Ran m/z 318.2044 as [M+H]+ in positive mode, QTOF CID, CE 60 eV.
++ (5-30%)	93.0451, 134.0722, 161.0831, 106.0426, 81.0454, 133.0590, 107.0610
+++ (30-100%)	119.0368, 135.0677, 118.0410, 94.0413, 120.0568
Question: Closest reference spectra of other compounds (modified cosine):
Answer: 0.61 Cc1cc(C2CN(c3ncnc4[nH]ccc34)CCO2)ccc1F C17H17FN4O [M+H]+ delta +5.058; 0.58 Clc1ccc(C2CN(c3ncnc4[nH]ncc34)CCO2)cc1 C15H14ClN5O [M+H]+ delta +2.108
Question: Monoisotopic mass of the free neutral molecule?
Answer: 317.1964
Question: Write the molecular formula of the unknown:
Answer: C15H23N7O
Question: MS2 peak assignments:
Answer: 119.0368 C5H3N4+, 107.0610 C6H7N2+, 81.0454 C4H5N2+
Question: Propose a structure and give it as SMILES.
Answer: CCn1nnc2c(N3CCN(CC(O)C4CC4)CC3)ncnc21
Question: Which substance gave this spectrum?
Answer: 1-cyclopropyl-2-(4-{3-ethyl-3H-[1,2,3]triazolo[4,5-d]pyrimidin-7-yl}piperazin-1-yl)ethan-1-ol
